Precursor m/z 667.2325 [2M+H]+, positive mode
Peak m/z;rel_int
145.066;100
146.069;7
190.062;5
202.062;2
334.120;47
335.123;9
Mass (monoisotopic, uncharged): 333.1113. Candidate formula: C19H15N3O3. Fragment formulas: 334.120 C19H16N3O3+, 190.062 C9H8N3O2+, 145.066 C10H9O+. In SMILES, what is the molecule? Cc1c(CNC(=O)c2nc3ccccc3c(=O)[nH]2)oc2ccccc12. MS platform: Bruker timsTOF Pro 2. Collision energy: stepped 20/40/60 eV. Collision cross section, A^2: 217.6.
